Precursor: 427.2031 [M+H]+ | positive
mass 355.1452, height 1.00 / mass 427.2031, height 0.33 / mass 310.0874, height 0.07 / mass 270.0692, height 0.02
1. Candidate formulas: C22H29F3N2OS (+1.3 ppm), C18H33Cl2FN4O2 (-1.5 ppm), C20H26N8OS (+1.9 ppm), C21H28F2N2O5 (-1.9 ppm), C22H32FO5P (-3.1 ppm); 68 CHNOPSFCl formulas within 5 ppm
2. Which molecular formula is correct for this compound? C20H26N8OS
3. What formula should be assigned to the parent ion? C20H27N8OS+
4. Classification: Imidazopyrazines
5. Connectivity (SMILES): CCN(Cc1cc(Nc2nc(C)cn3c(-c4cn[nH]c4)cnc23)sn1)C(C)(C)CO
6. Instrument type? Orbitrap ID-X
7. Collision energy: NCE 20
